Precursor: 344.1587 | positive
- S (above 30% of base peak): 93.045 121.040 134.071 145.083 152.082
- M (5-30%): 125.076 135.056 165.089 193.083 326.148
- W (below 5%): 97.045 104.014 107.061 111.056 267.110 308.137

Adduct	[M+H]+
Candidate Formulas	C16H20F3N3O2 (+1.9 ppm), C10H23ClFN7O3 (-6.0 ppm), C15H28ClF2NOS (-9.9 ppm); 52 CHNOPSFCl formulas within 10 ppm
Formula	C16H20F3N3O2
Groups	amide; pyridine; trifluoromethyl
Smiles	CNC(=O)c1cccc(NC(=O)CC2CCC(C(F)(F)F)CC2)n1
Instrument	Bruker timsTOF Pro 2
Collision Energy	40 eV
Ccs	183.2
